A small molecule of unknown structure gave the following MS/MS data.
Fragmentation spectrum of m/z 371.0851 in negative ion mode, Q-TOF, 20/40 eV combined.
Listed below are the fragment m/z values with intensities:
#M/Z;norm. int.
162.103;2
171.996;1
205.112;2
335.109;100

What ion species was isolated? [M+Cl]-
Neutral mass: 336.1153
Deduce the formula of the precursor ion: C16H18Cl2FN4O-
Major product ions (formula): 335.109 C16H17ClFN4O-
What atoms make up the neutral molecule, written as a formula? C16H18ClFN4O
Functional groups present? amide; benzene ring; aryl fluoride; aryl chloride
Annotation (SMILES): CC(C)c1nc2n(n1)CC(NC(=O)c1cc(F)cc(Cl)c1)CC2
Any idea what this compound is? 3-chloro-5-fluoro-N-[2-(propan-2-yl)-5H,6H,7H,8H-[1,2,4]triazolo[1,5-a]pyridin-6-yl]benzamide
